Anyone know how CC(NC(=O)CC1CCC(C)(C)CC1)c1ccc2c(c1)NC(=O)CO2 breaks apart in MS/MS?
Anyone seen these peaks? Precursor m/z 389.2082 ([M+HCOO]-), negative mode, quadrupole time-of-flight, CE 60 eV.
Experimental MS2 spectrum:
Small (<5%): m/z 286.1745
Medium (5-30%): m/z 119.0514, 144.0450, 168.1394, 343.2029
Large (>30%): m/z 146.0615, 174.0564
